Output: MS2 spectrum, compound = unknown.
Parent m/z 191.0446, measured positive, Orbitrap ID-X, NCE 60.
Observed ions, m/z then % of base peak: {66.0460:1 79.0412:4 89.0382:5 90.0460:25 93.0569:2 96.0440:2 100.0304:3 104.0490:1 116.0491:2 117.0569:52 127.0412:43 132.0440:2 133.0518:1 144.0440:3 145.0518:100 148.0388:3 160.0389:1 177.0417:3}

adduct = [M+H]+
neutral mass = 190.0378
precursor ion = C9H7N2O3+
fragments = 145.0518 C9H7NO+, 127.0412 C9H5N+, 117.0569 C8H7N+
neutral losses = NO2 (a nitro radical) to 145.0518
formula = C9H6N2O3
rdbe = 8
class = Organoheterocyclic compounds > Quinolines and derivatives > Nitroquinolines and derivatives
groups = phenol, nitro, benzene ring, pyridine
smiles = O=[N+]([O-])c1ccc(O)c2ncccc12
name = Nitroxoline
